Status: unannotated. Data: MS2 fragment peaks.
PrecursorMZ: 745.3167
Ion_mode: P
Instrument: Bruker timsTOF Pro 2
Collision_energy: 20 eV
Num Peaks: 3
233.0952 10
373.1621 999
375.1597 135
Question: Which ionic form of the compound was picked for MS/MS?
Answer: [2M+H]+
Question: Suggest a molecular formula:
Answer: C17H28N2O3S2
Question: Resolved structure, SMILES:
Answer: CC(C)(C)c1ccc(S(=O)(=O)NCCCN2CCCCCC2=O)s1
